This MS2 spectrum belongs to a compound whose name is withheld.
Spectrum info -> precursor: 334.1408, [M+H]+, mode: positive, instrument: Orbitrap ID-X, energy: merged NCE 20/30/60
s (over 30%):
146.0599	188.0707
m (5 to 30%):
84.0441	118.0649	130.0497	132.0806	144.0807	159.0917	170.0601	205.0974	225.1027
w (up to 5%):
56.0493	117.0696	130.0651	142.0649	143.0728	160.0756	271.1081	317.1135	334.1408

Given [M+H]+, one obtains M = 334.1408 - 1.0073 = 333.1335 Da.
Searched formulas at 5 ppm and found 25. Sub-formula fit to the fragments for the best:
C16H19N3O5 +3.2 ppm, 100%
C14H21F2N3O2S +3.8 ppm, 61%
C14H16FN7O2 -4.3 ppm, 97%
Fragment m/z 130.0497 (C5H8NO3+) is derivable from C16H19N3O5 only; C14H16FN7O2 lacks the atoms for it.
We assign C16H19N3O5, which fits the MS/MS peaks best (+3.2 ppm; RDBE = 9).
Reading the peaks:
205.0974 C11H13N2O2+, loss of pyroglutamic acid (C5H7NO3)
188.0707 C11H10NO2+, loss of C5H10N2O3
159.0917 C10H11N2+, loss of C6H9NO5; tryptophan immonium
144.0807 C10H10N+, loss of C6H10N2O5
132.0806 C9H10N+, loss of C7H10N2O5
118.0649 C8H8N+, loss of C8H12N2O5
84.0441 C4H6NO+, loss of C12H14N2O4
Fragment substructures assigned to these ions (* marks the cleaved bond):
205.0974 *NC(Cc1c[nH]c2ccccc12)C(=O)O
188.0707 *C(Cc1c[nH]c2ccccc12)C(=O)O
159.0917 *NC(*)Cc1c[nH]c2ccccc12
144.0807 *C(*)Cc1c[nH]c2ccccc12
Compound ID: Bestim; molecular formula C16H19N3O5; SMILES NC(CCC(=O)NC(Cc1c[nH]c2ccccc12)C(=O)O)C(=O)O
